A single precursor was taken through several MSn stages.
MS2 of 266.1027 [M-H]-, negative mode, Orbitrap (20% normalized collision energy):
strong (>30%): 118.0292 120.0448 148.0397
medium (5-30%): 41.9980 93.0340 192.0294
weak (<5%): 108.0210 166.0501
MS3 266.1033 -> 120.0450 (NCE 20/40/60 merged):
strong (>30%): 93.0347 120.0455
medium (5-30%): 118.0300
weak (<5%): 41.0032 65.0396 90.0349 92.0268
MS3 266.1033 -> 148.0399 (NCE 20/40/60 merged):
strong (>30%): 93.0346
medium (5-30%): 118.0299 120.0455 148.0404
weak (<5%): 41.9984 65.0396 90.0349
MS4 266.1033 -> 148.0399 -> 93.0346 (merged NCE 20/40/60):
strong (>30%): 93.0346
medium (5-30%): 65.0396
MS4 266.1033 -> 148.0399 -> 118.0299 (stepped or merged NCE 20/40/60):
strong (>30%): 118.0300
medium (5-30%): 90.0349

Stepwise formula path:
C13H16NO5- -(C6H10O4)-> C7H6NO-
C13H16NO5- -(C5H10O3)-> C8H6NO2- -(C2HNO)-> C6H5O-
C13H16NO5- -(C5H10O3)-> C8H6NO2- -(CH2O)-> C7H4NO-
Elemental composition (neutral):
C13H17NO5
Predicted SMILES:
CC(C)(C)OC(=O)NC(C(=O)O)c1ccc(O)cc1
